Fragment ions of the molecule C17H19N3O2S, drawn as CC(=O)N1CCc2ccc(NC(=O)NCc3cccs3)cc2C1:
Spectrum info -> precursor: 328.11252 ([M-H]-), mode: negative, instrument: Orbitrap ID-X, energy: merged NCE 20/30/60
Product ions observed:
(118.06569 16) [C8H8N-]
(147.09201 5) [C9H11N2-]
(189.10278 100) [C11H13N2O-]
(328.11193 5) [C17H18N3O2S-]
